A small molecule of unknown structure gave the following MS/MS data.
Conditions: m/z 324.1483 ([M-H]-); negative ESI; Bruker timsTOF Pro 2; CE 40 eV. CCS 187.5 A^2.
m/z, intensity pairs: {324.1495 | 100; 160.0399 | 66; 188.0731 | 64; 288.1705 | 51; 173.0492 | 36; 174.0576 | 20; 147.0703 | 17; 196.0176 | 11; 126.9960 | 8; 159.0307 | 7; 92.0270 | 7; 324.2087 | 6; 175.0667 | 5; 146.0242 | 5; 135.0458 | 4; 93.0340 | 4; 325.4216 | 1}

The [M-H]- assignment implies a neutral mass of 324.1483 + 1.0073 = 325.1556 Da.
Accurate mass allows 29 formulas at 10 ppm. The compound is C16H24ClN3O2 (-0.4 ppm, 6 rings plus double bonds).
Candidate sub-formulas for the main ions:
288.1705 C16H22N3O2-, loss of hydrogen chloride (ClH)
196.0176 C9H7ClNO2-, loss of C7H16N2
188.0731 C11H10NO2-, loss of C5H13ClN2
174.0576 C10H8NO2-, loss of C6H15ClN2
160.0399 C9H6NO2-, loss of C7H17ClN2
146.0242 C8H4NO2-, loss of C8H19ClN2
126.9960 C6H4ClO-, loss of C10H19N3O
93.0340 C6H5O-, loss of C10H18ClN3O
Q: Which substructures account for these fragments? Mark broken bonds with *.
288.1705 *c1ccc(O)cc1C(=O)NC(C)CCN1CCN(C)CC1
196.0176 *C(C)NC(=O)c1cc(O)ccc1Cl
188.0731 *CCC(C)NC(=O)c1cc(O)ccc1*
174.0576 *CC(C)NC(=O)c1cc(O)ccc1*
Final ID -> CC(CCN1CCN(C)CC1)NC(=O)c1cc(O)ccc1Cl | C16H24ClN3O2
